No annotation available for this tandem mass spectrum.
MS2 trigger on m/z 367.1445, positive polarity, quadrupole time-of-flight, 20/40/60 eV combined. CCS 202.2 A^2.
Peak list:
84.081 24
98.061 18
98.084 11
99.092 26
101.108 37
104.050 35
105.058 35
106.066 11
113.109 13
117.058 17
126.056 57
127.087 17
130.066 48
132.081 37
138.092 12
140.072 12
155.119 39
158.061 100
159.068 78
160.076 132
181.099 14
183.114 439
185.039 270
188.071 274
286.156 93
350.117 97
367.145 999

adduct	[M+H]+
neutral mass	366.1362
formula	C16H22N4O4S
smiles	C1CN(C(=O)C2CC(=O)N(c3cccc(S(N)(=O)=O)c3)C2)C(C)CN1
